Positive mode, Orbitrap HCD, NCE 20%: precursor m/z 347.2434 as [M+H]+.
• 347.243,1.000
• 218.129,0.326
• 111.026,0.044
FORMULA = C19H30N4O2
GROUPS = urea; pyridine; morpholine; pyrrolidine
SMILES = CCC1(C)CN(C(=O)NCc2cc(C)nc(N3CCCC3)c2)CCO1
